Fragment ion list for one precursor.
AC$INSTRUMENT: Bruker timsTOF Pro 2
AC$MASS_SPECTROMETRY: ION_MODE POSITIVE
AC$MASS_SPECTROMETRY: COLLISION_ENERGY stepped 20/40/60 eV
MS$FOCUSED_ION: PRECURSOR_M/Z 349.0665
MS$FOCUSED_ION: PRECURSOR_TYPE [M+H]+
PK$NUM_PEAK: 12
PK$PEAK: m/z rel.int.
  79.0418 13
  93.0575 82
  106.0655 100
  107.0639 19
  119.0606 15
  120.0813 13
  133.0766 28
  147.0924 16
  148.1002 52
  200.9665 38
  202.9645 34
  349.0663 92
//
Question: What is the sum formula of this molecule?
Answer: C15H17BrN4O
Question: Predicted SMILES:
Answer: n1c(C(=O)N(Cc2ccncc2)C2CC2)c(Br)c(C)n1C
